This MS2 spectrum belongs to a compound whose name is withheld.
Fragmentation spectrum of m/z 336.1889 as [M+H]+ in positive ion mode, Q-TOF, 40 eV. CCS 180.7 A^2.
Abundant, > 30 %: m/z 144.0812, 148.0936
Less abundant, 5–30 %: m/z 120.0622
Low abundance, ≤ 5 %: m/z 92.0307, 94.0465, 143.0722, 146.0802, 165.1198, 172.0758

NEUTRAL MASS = 335.1809
PRECURSOR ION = C18H24F2N3O+
FRAGMENTS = 148.0936 C7H12F2N+, 144.0812 C10H10N+, 120.0622 C5H8F2N+
FORMULA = C18H23F2N3O
RDBE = 8
GROUPS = amide; tertiary amine; benzene ring; indole; piperidine
NAME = N-[1-(2,2-difluoroethyl)piperidin-4-yl]-2-(6-methyl-1H-indol-3-yl)acetamide
SMILES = Cc1ccc2c(CC(=O)NC3CCN(CC(F)F)CC3)c[nH]c2c1
